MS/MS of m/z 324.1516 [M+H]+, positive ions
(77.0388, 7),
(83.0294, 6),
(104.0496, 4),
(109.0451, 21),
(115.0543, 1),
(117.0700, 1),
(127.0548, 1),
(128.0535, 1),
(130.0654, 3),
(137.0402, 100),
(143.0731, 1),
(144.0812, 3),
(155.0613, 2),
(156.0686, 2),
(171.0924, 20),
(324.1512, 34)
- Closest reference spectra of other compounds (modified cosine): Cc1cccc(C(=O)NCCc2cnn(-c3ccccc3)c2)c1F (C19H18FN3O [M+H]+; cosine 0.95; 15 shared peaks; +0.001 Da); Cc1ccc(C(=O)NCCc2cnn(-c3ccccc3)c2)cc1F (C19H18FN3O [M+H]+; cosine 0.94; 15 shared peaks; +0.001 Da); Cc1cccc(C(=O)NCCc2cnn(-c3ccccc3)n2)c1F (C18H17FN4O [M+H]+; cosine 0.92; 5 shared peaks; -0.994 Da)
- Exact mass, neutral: 323.1434
- Determine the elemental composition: C19H18FN3O
- What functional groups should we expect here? amide; benzene ring; pyrazole; aryl fluoride
- Please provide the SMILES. c1cc(C)cc(F)c1C(=O)NCCc1cnn(-c2ccccc2)c1
- Compound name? 2-fluoro-4-methyl-N-[2-(1-phenyl-1H-pyrazol-4-yl)ethyl]benzamide
- Which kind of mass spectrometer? Bruker timsTOF Pro 2
- CE: stepped 20/40/60 eV
- Collision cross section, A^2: 176.9
